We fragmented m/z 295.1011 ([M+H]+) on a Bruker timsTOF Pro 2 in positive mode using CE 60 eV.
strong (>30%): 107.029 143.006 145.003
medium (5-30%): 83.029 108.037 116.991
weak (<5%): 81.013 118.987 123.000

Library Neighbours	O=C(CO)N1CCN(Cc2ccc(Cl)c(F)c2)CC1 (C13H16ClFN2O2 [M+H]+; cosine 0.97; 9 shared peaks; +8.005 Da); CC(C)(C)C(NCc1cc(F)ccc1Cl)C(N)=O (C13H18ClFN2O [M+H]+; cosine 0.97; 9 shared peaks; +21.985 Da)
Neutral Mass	294.0935
Formula	C15H16ClFN2O
Fragments	143.006 C7H5ClF+, 108.037 C7H5F+, 107.029 C7H4F+
Name	N-[(2-chloro-6-fluorophenyl)methyl]-1-cyano-N-methylcyclopentane-1-carboxamide
Smiles	CN(Cc1c(F)cccc1Cl)C(=O)C1(C#N)CCCC1
